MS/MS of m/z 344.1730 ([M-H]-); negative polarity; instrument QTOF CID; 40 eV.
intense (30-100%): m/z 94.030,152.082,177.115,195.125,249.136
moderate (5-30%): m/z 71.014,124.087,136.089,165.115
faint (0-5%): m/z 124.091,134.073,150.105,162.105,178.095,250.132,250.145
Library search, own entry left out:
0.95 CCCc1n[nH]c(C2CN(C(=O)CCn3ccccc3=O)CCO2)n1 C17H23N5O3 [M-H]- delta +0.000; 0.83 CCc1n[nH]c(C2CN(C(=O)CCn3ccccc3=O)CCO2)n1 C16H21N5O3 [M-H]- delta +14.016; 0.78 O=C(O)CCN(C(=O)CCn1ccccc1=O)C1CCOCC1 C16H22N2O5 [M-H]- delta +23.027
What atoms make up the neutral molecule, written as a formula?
C17H23N5O3
In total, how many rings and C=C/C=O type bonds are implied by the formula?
9
Give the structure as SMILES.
[nH]1nc(C(C)C)nc1C1CN(C(=O)CCn2ccccc2=O)CCO1
